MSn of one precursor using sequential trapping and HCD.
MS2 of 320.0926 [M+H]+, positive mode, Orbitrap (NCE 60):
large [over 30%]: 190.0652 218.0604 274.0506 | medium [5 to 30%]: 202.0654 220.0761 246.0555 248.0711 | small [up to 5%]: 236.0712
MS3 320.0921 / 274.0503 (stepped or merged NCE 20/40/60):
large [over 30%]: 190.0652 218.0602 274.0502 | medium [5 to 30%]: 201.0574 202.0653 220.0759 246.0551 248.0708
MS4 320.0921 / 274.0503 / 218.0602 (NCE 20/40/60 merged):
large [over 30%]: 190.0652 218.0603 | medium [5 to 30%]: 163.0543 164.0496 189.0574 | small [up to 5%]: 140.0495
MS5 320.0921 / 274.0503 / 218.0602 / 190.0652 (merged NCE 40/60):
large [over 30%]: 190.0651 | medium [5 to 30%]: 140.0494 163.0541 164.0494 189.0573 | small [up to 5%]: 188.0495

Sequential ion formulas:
C19H14NO4+, minus C2H6O gives C17H8NO3+, minus C2O2 gives C15H8NO+, minus CO gives C14H8N+
Q: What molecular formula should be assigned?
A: C19H13NO4
Q: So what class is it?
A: Anthracenes
Q: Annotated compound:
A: NQDI-1
Q: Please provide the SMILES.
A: CCOC(=O)c1c2c3c(cccc3[nH]c1=O)C(=O)c1ccccc1-2
